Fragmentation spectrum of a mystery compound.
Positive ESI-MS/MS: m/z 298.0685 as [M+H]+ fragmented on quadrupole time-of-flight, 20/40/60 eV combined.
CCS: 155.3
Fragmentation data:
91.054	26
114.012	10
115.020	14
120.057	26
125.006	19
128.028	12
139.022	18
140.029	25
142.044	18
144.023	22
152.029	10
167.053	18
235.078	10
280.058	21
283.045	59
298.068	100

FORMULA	C12H15N3O2S2
SMILES	CSc1ccc(OCCn2cnnc2S(C)=O)cc1
